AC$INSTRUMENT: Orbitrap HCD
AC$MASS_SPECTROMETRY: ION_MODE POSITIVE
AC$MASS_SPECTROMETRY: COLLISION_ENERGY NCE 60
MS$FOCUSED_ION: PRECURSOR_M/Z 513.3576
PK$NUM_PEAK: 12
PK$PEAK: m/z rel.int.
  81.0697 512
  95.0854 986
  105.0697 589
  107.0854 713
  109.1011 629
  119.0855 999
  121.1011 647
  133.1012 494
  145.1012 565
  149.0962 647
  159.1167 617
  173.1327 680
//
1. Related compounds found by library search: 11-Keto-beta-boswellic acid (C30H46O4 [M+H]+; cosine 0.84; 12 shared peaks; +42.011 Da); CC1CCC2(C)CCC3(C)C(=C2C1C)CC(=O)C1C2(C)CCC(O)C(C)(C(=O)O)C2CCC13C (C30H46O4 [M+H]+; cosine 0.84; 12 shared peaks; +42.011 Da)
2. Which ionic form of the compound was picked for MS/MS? [M+H]+
3. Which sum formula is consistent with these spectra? C32H48O5
4. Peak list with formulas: 173.1327 C13H17+, 121.1011 C9H13+, 119.0855 C9H11+, 107.0854 C8H11+, 95.0854 C7H11+
5. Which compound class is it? Prenol lipids / Triterpenoids
6. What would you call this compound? AKBA
7. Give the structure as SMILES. C1CC2(C)C(C(=O)C=C3C4C(C)C(C)CCC4(C)CCC32C)C2(C)CCC(OC(C)=O)C(C)(C(=O)O)C12
8. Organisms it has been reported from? Boswellia sacra, Boswellia serrata, Boswellia papyrifera
